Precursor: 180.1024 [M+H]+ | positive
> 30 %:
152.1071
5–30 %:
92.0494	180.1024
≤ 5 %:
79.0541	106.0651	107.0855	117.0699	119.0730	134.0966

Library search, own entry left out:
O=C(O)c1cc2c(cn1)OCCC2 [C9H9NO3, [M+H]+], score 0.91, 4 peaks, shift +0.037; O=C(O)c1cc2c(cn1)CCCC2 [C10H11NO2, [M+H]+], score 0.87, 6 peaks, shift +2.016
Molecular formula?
C10H13NO2
Is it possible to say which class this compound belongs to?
Pyridines and derivatives / Pyridinecarboxylic acids and derivatives
Natural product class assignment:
Alkaloids > Nicotinic acid alkaloids
Suggested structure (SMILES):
CCCCc1ccc(C(=O)O)nc1
Putative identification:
fusaric acid
Genus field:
Fusarium
Which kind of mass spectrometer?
Orbitrap ID-X
Collision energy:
30% (normalized)
